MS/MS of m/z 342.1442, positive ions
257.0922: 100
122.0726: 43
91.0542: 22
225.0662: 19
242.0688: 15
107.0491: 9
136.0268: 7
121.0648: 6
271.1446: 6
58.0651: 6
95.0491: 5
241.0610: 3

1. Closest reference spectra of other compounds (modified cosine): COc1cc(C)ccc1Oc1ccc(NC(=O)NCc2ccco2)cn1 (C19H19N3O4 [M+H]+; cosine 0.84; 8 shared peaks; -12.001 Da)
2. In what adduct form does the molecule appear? [M+H]+
3. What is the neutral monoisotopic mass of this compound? 341.1376
4. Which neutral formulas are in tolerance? C13H20ClN7O2 (+0.7 ppm), C18H19N3O4 (-1.9 ppm), C12H28N3O2PS2 (+2.5 ppm), C10H21ClFN7O3 (-2.7 ppm), C11H24FN5O2S2 (+4.0 ppm); 28 CHNOPSFCl formulas within 5 ppm
5. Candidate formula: C18H19N3O4
6. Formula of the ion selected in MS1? C18H20N3O4+
7. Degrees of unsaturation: 11
8. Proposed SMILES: C1(CC)NC(=O)N(c2ccc(Oc3ccc(C)c(OC)c3)nc2)C1=O
9. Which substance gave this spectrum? AUT1
10. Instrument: Orbitrap ID-X
11. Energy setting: 60% (normalized)
